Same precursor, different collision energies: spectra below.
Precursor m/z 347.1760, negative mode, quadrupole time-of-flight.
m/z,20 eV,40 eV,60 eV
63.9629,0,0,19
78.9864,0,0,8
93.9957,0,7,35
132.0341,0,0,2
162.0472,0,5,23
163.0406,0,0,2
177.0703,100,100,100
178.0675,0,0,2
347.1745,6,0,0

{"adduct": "[M-H]-", "fragments": "177.0703 C6H13N2O2S-; 162.0472 C5H10N2O2S-; 93.9957 CH4NO2S-; 63.9629 O2S-", "formula": "C14H28N4O4S", "smiles": "CC(CN1CCOCC1)NC(=O)N1CCCC(NS(C)(=O)=O)C1"}
